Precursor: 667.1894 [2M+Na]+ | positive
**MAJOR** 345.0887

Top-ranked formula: C15H18N2O4S
Which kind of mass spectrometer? Bruker timsTOF Pro 2
CE: stepped 20/40/60 eV
CCS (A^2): 255.4
